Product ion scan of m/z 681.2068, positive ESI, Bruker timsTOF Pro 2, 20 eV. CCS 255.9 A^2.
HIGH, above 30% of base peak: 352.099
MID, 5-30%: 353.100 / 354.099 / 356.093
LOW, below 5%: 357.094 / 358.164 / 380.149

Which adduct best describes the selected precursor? [2M+Na]+
Neutral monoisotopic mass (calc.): 329.1086
Identify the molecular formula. C18H19NO3S
